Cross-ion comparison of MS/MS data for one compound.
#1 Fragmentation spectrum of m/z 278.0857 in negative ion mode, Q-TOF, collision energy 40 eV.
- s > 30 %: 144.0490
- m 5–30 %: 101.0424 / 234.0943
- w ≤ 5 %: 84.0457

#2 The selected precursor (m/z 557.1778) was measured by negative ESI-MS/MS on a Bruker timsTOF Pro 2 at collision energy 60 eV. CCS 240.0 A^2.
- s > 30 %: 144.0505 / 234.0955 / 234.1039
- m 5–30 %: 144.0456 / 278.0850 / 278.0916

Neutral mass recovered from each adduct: 279.0930 from 278.0857 as [M-H]-; 279.0925 from 557.1778 as [2M-H]-.
1. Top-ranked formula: C14H17NO3S
2. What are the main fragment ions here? from the [M-H]- precursor, 234.0943 C13H16NOS-; 144.0490 C6H10NOS-; 101.0424 C5H9S-; 84.0457 C4H6NO-
3. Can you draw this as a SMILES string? O=C(O)c1ccc(CNC(=O)C2CCSCC2)cc1
